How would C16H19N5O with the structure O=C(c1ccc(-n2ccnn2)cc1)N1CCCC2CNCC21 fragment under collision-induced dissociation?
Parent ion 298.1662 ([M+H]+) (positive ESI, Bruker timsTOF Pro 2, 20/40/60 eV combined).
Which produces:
75.0235;5.2
76.0313;2.0
89.0393;19.3
104.0263;11.9
116.0500;26.8
144.0448;100.0
270.1608;17.2
298.1670;41.8
Ion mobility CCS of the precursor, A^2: 176.7
